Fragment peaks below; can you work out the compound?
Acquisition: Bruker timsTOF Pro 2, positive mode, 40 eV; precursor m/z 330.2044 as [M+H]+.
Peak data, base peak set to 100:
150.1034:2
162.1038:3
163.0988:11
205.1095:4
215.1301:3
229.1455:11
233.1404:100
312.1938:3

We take [M+H]+, so the intact neutral weighs 330.2044 - 1.0073 = 329.1971 Da.
Formula: C16H23N7O, +2.2 ppm, RDBE 9 (one of 23 candidates at 10 ppm).
Fragment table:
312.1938 C16H22N7+, loss of water (H2O)
233.1404 C12H17N4O+, loss of C4H7N3
229.1455 C13H17N4+, loss of C3H7N3O
205.1095 C10H13N4O+, loss of C6H11N3
163.0988 C8H11N4+, loss of C8H13N3O
Substructures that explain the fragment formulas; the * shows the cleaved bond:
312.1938 *C1(Cc2nncn2C)CCCN(c2cc(NC3CC3)ncn2)C1
233.1404 *C1(O)CCCN(c2cc(NC3CC3)ncn2)C1
229.1455 *CC1(*)CCCN(c2cc(NC3CC3)ncn2)C1
205.1095 *CC1(O)CCCN(c2cc(N*)ncn2)C1
The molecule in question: 1-[6-(cyclopropylamino)pyrimidin-4-yl]-3-[(4-methyl-4H-1,2,4-triazol-3-yl)methyl]piperidin-3-ol (C16H23N7O), SMILES Cn1cnnc1CC1(O)CCCN(c2cc(NC3CC3)ncn2)C1.
